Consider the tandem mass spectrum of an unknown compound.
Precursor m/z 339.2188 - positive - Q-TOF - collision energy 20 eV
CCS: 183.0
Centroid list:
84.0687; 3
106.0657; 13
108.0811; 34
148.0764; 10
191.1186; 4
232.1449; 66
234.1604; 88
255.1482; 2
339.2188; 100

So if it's [M+H]+, the molecule itself is 339.2188 - 1.0073 = 338.2115 Da.
We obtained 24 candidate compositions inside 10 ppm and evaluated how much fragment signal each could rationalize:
C17H27FN4O2 -0.8 ppm, 99%
C20H26N4O +2.5 ppm, 99%
C10H24F2N10O +3.7 ppm, 88%
C17H30N4OS -7.4 ppm, 99%
Tie-break: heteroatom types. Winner C20H26N4O (+2.5 ppm, RDBE 10); runner-up C17H27FN4O2 needs more element kinds.
Interpreting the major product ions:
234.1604 C13H20N3O+, loss of C7H7N
232.1449 C13H18N3O+, loss of C7H9N
148.0764 C9H10NO+, loss of C11H17N3
108.0811 C7H10N+, loss of C13H17N3O
106.0657 C7H8N+, loss of C13H19N3O
Final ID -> CC(=O)Nc1cccc(CN2CCN(C(C)c3cccnc3)CC2)c1 | C20H26N4O
